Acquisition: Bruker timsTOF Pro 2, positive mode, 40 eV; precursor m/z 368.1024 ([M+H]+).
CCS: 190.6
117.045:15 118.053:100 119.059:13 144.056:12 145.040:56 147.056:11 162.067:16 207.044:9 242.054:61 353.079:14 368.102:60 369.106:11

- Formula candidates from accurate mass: C13H19ClFN3O6 (+1.3 ppm), C17H13F4N3O2 (+2.0 ppm), C10H19ClN7O4P (+7.2 ppm); 120 CHNOPSFCl formulas within 10 ppm
- Provide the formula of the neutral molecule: C17H13F4N3O2
- Molecular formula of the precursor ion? C17H14F4N3O2+
- Assign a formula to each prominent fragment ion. 242.054 C10H7F3N3O+, 162.067 C8H8N3O+, 145.040 C8H5N2O+, 118.053 C7H6N2+, 117.045 C7H5N2+
- Functional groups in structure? amide; methoxy; benzene ring; pyridine; imidazole; trifluoromethyl; aryl fluoride
- Deduced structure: COc1ccc(C(NC(=O)c2ccc3nccn3c2)C(F)(F)F)cc1F
